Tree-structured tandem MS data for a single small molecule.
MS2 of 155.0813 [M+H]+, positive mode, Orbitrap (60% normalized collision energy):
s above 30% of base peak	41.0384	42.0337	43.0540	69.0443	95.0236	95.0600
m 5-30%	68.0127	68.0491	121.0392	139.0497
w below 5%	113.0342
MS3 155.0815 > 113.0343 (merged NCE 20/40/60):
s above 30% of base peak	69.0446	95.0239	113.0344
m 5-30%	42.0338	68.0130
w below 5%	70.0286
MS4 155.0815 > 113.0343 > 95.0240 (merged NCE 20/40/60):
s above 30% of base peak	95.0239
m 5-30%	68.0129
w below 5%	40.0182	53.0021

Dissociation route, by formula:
C7H11N2O2+ -(C3H6)-> C4H5N2O2+ -(H2O)-> C4H3N2O+
1. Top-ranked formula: C7H10N2O2
2. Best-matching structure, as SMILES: C(=O)(O)c1cn[nH]c1C(C)C
3. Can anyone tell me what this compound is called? 3-Isopropylpyrazole-4-carboxylic acid
